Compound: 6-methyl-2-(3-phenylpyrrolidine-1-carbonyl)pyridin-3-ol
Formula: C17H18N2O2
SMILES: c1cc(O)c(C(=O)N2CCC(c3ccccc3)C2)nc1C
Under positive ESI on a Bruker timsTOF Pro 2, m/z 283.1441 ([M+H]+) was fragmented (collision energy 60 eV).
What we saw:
66.035 2 C4H4N+
77.039 3 C6H5+
80.050 85 C5H6N+
81.034 5 C5H5O+
91.055 62 C7H7+
103.055 6 C8H7+
105.071 5 C8H9+
108.045 100 C6H6NO+
115.056 8 C9H7+
116.063 15 C9H8+
120.082 2 C8H10N+
128.063 5 C10H8+
129.070 10 C10H9+
131.086 12 C10H11+
